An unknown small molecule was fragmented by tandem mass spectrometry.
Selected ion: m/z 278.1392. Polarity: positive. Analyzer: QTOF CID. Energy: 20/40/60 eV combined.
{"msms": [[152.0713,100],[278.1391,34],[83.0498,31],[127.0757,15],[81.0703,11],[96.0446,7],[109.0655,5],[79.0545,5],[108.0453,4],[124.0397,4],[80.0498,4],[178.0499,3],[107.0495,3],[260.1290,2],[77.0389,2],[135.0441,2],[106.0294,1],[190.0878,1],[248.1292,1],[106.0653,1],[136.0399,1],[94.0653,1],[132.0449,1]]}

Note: [M+H]+ assumed; M = 278.1392 - 1.0073 = 277.1319 Da.
15 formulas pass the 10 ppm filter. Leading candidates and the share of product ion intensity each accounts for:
C15H19NO4 +1.9 ppm, 100%
C9H20N5O3P +5.6 ppm, 97%
C8H16FN7O3 +7.4 ppm, 97%
The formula C15H19NO4 best accounts for the observed fragments, at +1.9 ppm and RDBE 7.
Peak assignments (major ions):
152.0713 C8H10NO2+, loss of C7H10O2
127.0757 C7H11O2+, loss of C8H9NO2
124.0397 C6H6NO2+, loss of C9H14O2
109.0655 C7H9O+, loss of C8H11NO3
108.0453 C6H6NO+, loss of C9H14O3
96.0446 C5H6NO+, loss of C10H14O3
83.0498 C5H7O+, loss of C10H13NO3
81.0703 C6H9+, loss of C9H11NO4
79.0545 C6H7+, loss of C9H13NO4
Rough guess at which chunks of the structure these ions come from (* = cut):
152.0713 *Nc1cccc2c1OCCO2
127.0757 *C(=O)CCC1CCOC1
83.0498 *CC1CCOC1
Correct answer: O=C(CCC1CCOC1)Nc1cccc2c1OCCO2 with formula C15H19NO4
